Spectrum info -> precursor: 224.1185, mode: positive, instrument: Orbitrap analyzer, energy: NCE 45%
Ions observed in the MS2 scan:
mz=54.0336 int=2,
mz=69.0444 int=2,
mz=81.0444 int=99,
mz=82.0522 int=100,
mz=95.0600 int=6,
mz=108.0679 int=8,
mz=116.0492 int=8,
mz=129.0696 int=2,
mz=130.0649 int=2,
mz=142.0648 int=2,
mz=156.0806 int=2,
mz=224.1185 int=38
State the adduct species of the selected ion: [M+H]+
Which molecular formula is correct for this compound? C14H13N3
Suggested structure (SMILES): N#Cc1ccc(C2CCCc3cncn32)cc1
Compound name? Fadrozole
